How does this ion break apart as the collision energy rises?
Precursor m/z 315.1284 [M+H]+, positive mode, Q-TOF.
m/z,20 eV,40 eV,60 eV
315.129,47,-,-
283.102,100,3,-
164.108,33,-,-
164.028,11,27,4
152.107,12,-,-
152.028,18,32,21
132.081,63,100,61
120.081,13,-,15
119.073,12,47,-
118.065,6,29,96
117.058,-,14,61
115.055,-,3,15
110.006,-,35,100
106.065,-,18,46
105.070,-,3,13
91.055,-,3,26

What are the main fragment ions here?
283.102 C15H15N4S+, 164.108 C10H14NO+, 164.028 C7H6N3S+, 152.107 C9H14NO+, 152.028 C6H6N3S+, 132.081 C9H10N+, 120.081 C8H10N+, 119.073 C8H9N+
Molecular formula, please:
C16H18N4OS
Suggested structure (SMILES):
COCCc1ccccc1NCc1nc(-c2cccs2)n[nH]1
Name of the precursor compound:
2-(2-methoxyethyl)-N-{[3-(thiophen-2-yl)-1H-1,2,4-triazol-5-yl]methyl}aniline
